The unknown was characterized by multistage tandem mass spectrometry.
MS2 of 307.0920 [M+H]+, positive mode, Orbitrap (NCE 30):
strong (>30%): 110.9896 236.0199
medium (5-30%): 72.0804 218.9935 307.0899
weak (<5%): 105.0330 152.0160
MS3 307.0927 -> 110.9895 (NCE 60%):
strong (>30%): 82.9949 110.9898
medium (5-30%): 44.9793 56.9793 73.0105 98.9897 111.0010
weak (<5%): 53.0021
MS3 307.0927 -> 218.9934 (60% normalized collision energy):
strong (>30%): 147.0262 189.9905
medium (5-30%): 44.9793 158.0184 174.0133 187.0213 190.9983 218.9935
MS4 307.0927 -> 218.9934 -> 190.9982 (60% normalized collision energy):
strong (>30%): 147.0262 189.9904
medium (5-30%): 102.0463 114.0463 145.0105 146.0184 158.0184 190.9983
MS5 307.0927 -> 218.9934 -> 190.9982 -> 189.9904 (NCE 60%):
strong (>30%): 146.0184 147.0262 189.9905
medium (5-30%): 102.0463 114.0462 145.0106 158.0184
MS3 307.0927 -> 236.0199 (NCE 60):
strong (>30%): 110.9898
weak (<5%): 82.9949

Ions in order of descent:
C15H19N2OS2+ -(C10H16N2S)-> C5H3OS+
C15H19N2OS2+ -(C4H12N2)-> C11H7OS2+ -(CO)-> C10H7S2+ -(H)-> C10H6S2+
C15H19N2OS2+ -(C4H9N)-> C11H10NOS2+
Question: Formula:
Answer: C15H18N2OS2
Question: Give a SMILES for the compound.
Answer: O=C(NCC(c1ccsc1)N1CCCC1)c1cccs1
